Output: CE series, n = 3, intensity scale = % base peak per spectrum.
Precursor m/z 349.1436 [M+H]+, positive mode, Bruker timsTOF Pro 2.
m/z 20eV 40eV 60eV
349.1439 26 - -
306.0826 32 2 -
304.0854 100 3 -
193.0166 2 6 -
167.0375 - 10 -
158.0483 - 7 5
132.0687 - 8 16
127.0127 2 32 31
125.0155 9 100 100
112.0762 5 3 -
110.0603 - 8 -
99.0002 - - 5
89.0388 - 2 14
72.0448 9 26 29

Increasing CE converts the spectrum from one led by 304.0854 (C15H15ClN3O2+) to one led by 125.0155 (C7H6Cl+).
Fragments	304.0854 C15H15ClN3O2+, 132.0687 C8H8N2+, 125.0155 C7H6Cl+, 89.0388 C7H5+, 72.0448 C3H6NO+
Formula	C17H21ClN4O2
Smiles	c1cc(Cc2noc(C3CCN(C(=O)N(C)C)CC3)n2)ccc1Cl
